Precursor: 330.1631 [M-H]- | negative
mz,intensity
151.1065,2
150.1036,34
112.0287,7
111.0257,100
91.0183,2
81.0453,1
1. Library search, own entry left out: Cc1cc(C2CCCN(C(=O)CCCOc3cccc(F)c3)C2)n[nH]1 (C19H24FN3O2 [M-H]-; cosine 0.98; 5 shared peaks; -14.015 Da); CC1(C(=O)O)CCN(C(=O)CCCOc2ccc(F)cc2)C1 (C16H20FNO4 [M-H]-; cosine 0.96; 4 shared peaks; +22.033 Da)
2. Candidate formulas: C18H22FN3O2 (+2.3 ppm), C16H27FNO3P (-2.7 ppm), C8H20F3N9O2 (+3.5 ppm), C15H26FN3O2S (-7.9 ppm), C13H20F3N7 (-8.6 ppm); 38 CHNOPSFCl formulas within 10 ppm
3. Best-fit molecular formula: C18H22FN3O2
4. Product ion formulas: 150.1036 C8H12N3-; 111.0257 C6H4FO-
5. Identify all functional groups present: amide, benzene ring, piperidine, pyrazole, aryl fluoride
6. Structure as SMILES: C(=O)(CCCOc1cccc(F)c1)N1CCCC(c2ccn[nH]2)C1
7. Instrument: Bruker timsTOF Pro 2
8. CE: 40 eV
9. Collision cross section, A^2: 178.4
